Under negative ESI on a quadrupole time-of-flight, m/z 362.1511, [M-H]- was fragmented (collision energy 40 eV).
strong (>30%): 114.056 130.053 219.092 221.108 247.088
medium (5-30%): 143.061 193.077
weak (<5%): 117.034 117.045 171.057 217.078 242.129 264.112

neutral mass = 363.1583
formula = C21H21N3O3
rdbe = 13
name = 1-[3-(1-phenyl-1H-1,3-benzodiazol-2-yl)propanoyl]pyrrolidine-3-carboxylic acid
smiles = O=C(O)C1CCN(C(=O)CCc2nc3ccccc3n2-c2ccccc2)C1
